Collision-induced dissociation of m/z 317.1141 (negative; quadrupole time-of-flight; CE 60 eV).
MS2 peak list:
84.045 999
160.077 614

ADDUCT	[M-H]-
NEUTRAL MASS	318.1216
PRECURSOR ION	C16H17N2O5-
FRAGMENTS	160.077 C10H10NO-, 84.045 C4H6NO-
FORMULA	C16H18N2O5
GROUPS	carboxylic acid; amide; lactam; benzene ring; morpholine
SMILES	O=C(c1cccc(N2CCCC2=O)c1)N1CCOCC1C(=O)O
